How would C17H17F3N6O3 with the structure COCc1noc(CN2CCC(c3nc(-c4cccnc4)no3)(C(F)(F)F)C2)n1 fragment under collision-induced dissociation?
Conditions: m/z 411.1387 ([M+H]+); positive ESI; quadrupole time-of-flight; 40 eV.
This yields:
-----
78.035 3
132.056 100
150.053 15
242.054 2
256.070 2
297.097 61
-----
